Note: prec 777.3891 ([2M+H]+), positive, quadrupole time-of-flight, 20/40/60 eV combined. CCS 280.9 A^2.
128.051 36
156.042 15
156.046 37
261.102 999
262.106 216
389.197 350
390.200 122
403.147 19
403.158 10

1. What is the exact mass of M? 388.1899
2. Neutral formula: C23H24N4O2
3. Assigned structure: CC(=O)N1CCN(Cc2ccc(NC(=O)c3nccc4ccccc34)cc2)CC1
